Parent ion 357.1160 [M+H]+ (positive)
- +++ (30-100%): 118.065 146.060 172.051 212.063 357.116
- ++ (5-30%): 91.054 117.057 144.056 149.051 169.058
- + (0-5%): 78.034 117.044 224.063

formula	C18H14F2N4O2
fragments	212.063 C9H8F2N3O+, 172.051 C9H6N3O+, 149.051 C8H6FN2+, 146.060 C9H8NO+, 118.065 C8H8N+
diagnostic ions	91.054 = benzyl/tropylium
smiles	O=C1Cc2cc(CNC(=O)c3c(C(F)F)nc4ccccn34)ccc2N1
instrument	Bruker timsTOF Pro 2
collision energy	stepped 20/40/60 eV
ccs	187.2
